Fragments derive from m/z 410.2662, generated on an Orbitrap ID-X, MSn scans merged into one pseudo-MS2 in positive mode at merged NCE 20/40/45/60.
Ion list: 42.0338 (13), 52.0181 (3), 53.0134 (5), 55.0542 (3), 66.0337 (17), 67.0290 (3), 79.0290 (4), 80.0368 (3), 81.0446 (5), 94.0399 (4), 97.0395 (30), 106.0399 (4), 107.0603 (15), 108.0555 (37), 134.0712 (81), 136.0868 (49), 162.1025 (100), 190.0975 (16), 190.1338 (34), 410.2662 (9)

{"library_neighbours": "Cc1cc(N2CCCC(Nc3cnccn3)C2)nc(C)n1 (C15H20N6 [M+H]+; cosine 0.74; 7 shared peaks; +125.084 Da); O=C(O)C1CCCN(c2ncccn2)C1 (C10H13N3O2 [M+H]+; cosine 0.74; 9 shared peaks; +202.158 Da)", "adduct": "[M+H]+", "neutral_mass": "409.2590", "formula": "C22H31N7O", "fragments": "162.1025 C9H12N3+; 136.0868 C7H10N3+; 134.0712 C7H8N3+", "rdbe": "11", "smiles": "Cc1cc(N2CCC(N(C)C(=O)C3CCCN(c4ncccn4)C3)CC2)nc(C)n1"}
